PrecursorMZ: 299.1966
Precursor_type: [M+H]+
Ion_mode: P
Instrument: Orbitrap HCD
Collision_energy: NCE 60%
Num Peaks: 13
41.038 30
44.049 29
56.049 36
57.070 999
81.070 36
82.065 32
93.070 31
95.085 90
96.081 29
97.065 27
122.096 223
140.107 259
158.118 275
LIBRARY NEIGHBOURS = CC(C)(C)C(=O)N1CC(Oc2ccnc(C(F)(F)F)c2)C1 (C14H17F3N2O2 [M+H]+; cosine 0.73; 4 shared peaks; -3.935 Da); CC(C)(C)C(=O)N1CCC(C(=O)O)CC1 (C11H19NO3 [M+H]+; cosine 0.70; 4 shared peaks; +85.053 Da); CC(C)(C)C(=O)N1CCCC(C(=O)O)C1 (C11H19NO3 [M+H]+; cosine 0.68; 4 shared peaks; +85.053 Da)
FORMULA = C15H26N2O4
PRECURSOR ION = C15H27N2O4+
FRAGMENTS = 158.118 C8H16NO2+; 140.107 C8H14NO+; 122.096 C8H12N+; 95.085 C7H11+; 82.065 C5H8N+; 81.070 C6H9+; 57.070 C4H9+; 56.049 C3H6N+
SMILES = CC(C)(C)C(=O)NCC(=O)N1CCC(CCC(=O)O)CC1
